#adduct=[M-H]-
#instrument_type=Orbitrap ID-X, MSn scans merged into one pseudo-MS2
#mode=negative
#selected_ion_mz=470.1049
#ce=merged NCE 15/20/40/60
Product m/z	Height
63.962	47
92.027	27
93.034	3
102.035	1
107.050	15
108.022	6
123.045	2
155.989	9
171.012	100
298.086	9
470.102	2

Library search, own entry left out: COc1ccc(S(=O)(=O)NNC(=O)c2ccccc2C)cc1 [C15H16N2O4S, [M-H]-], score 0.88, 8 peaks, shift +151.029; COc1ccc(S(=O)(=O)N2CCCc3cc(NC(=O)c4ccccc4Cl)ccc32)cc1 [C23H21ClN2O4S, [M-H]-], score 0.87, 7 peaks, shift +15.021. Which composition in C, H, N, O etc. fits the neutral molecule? C27H21NO5S. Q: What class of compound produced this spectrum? Naphthalenes / Naphthols and derivatives. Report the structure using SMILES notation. COc1ccc(S(=O)(=O)Nc2cc(-c3c(O)ccc4ccccc34)c(O)c3ccccc23)cc1.
